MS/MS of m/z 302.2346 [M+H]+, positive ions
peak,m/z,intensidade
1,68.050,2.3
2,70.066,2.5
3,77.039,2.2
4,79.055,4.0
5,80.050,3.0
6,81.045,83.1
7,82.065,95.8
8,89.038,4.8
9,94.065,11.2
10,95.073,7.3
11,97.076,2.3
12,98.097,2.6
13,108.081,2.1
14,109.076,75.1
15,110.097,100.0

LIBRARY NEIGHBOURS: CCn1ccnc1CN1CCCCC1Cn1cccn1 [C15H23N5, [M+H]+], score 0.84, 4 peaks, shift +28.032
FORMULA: C17H27N5
PRECURSOR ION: C17H28N5+
FRAGMENTS: 110.097 C7H12N+, 109.076 C6H9N2+, 94.065 C6H8N+, 82.065 C5H8N+, 81.045 C4H5N2+
SMILES: CCn1ccnc1CN1CCCCC1Cn1nc(C)cc1C
INSTRUMENT: Bruker timsTOF Pro 2
COLLISION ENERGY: 60 eV
CCS: 169.8
